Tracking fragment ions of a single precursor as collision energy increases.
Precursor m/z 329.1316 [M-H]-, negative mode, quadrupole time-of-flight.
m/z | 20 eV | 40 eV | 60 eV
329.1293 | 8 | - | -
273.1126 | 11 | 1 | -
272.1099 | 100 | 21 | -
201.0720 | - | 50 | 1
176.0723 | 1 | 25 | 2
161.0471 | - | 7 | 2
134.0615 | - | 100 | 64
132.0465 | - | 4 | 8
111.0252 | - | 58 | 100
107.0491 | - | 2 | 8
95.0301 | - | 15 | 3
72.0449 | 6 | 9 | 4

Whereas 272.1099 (C16H15FNO2-) is the most intense fragment under gentle conditions, 111.0252 (C6H4FO-) prevails under harsh ones.
Annotated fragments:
272.1099 C16H15FNO2-; 201.0720 C13H10FO-; 176.0723 C10H10NO2-; 134.0615 C8H8NO-; 111.0252 C6H4FO-; 95.0301 C6H4F-
Elemental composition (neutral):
C18H19FN2O3
Which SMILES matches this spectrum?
CNC(=O)CC(=O)NCc1ccc(Oc2ccc(F)cc2)c(C)c1
